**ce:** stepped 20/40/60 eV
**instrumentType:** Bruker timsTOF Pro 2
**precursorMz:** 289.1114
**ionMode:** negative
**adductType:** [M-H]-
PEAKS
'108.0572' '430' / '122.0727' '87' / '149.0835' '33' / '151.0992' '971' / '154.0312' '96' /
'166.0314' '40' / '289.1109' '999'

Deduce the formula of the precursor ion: C14H14FN4O2-. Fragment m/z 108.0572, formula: C5H6N3-. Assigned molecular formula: C14H15FN4O2. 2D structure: Cc1nc(C2CCN(C(=O)c3ccc(F)cc3O)C2)n[nH]1. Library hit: 5-fluoro-2-[3-(5-methyl-1H-1,2,4-triazol-3-yl)pyrrolidine-1-carbonyl]phenol.
